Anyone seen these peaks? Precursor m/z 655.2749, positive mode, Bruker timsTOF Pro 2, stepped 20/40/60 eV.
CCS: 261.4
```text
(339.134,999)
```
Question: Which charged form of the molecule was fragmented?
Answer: [2M+Na]+
Question: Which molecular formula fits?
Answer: C17H20N2O4
